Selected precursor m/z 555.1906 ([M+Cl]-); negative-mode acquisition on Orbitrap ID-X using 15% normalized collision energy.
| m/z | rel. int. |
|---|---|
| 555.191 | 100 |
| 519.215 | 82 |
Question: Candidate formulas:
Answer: C21H42ClO10P (+1.5 ppm), C22H38ClFN6OS2 (-1.7 ppm), C22H29F5N6O3 (-1.8 ppm), C28H37ClO7 (-3.0 ppm), C24H34Cl2N8O (-4.0 ppm); 177 CHNOPSFCl formulas within 5 ppm
Question: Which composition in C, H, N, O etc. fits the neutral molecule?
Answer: C28H37ClO7
Question: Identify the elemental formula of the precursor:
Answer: C28H37Cl2O7-
Question: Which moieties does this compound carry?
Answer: ester; ketone; alcohol; steroid-type tetracycle
Question: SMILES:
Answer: CCC(=O)OC1(C(=O)COC(=O)CC)C(C)CC2C3CCC4=CC(=O)C=CC4(C)C3(Cl)C(O)CC21C
Question: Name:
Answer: Beclomethasone dipropionate
